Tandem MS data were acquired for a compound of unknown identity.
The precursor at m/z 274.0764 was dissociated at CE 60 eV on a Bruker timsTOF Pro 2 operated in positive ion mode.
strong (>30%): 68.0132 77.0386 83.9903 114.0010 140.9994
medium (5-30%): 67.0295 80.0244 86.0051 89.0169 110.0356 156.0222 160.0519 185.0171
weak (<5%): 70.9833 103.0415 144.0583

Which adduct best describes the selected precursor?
[M+H]+
Empirical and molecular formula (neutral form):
C12H11N5OS
SMILES:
CSc1n[nH]c(N)c1-c1nc(-c2ccccc2)no1
